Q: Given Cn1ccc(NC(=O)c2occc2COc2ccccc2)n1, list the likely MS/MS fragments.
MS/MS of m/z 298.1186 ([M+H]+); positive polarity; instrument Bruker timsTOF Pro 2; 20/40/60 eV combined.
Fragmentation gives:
mz,intensity
81.034,2
96.056,2
107.052,3
108.056,10
124.051,19
136.051,49
176.083,6
186.067,5
187.051,2
189.054,2
204.078,100
280.109,4
298.119,4
